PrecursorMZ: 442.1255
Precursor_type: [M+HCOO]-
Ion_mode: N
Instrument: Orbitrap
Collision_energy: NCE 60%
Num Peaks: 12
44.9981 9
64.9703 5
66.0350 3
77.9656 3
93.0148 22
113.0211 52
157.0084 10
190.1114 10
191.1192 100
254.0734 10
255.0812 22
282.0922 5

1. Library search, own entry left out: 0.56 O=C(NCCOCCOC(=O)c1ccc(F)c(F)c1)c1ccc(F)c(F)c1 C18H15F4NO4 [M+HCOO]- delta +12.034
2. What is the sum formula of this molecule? C18H21F2N3O3S
3. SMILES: c1(S(=O)(=O)NCc2ccc(F)cc2F)cc2n(c1)CCN(CC(C)C)C2=O
